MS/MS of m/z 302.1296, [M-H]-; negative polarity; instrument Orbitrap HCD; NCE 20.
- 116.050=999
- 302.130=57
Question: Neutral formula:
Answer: C19H17N3O
Question: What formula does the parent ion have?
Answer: C19H16N3O-
Question: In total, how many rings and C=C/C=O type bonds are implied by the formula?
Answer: 13
Question: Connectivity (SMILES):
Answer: O=C(NN=C1CCCc2ccccc21)c1c[nH]c2ccccc12
